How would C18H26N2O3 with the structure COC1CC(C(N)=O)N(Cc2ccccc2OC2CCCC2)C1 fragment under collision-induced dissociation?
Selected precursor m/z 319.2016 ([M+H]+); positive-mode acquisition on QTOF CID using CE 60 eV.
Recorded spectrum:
77.0398;469 | 79.0556;251 | 107.0500;1000
CCS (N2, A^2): 172.9
